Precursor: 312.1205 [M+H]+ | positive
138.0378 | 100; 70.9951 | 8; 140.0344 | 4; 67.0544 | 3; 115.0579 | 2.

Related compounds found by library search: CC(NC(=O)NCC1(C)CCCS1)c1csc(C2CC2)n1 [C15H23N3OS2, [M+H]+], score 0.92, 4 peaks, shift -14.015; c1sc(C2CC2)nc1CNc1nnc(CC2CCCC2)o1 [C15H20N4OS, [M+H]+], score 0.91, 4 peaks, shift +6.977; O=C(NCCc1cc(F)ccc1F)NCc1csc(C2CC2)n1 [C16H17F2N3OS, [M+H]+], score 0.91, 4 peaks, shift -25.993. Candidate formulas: C11H22NO7P (-0.5 ppm), C14H21N3OS2 (+2.0 ppm), C16H22ClNOS (+6.9 ppm), C8H17F4N3O5 (+9.0 ppm); 42 CHNOPSFCl formulas within 10 ppm. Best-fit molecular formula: C14H21N3OS2. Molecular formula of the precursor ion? C14H22N3OS2+. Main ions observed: 138.0378 C7H8NS+, 70.9951 C3H3S+, 67.0544 C5H7+. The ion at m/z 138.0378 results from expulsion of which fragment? C7H14N2OS. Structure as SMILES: CSC1CCC(NC(=O)NCc2csc(C3CC3)n2)C1. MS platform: Bruker timsTOF Pro 2. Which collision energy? 40 eV. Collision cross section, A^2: 176.9.
